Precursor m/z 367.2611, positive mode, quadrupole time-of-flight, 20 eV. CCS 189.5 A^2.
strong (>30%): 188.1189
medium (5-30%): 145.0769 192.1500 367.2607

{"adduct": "[M+H]+", "formula": "C21H30N6", "fragments": "192.1500 C11H18N3+; 188.1189 C11H14N3+; 145.0769 C9H9N2+", "smiles": "Cc1ccc2nc(CN(C)CC3CCCN(C)C3c3cnn(C)c3)cn2c1"}
